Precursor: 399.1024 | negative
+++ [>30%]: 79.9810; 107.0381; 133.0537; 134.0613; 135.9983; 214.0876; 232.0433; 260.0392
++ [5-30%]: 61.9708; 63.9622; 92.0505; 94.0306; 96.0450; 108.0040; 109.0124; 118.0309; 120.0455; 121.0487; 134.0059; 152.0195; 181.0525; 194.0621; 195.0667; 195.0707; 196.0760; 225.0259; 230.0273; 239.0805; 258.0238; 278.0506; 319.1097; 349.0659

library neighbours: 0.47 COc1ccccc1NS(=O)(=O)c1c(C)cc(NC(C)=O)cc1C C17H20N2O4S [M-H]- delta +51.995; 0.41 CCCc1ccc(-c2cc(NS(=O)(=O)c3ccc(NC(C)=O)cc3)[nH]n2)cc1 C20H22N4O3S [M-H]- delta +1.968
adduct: [M-H]-
candidate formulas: C20H20N2O5S (+1.0 ppm), C19H25ClO5S (-3.6 ppm), C17H22Cl2N4O3 (+6.9 ppm), C20H27Cl2O2P (-7.2 ppm); 196 CHNOPSFCl formulas within 10 ppm
formula: C20H20N2O5S
fragments: 260.0392 C13H10NO3S-, 232.0433 C12H10NO2S-, 214.0876 C13H12NO2-, 135.9983 C7H4OS-, 134.0613 C8H8NO-, 133.0537 C8H7NO-, 107.0381 C6H5NO-, 79.9810 H2NO2S-
smiles: COc1ccccc1NS(=O)(=O)c1cc(C(=O)NCc2ccco2)ccc1C
name: N-[(furan-2-yl)methyl]-3-[(2-methoxyphenyl)sulfamoyl]-4-methylbenzamide
instrument: Bruker timsTOF Pro 2
collision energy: 60 eV
ccs: 190.7
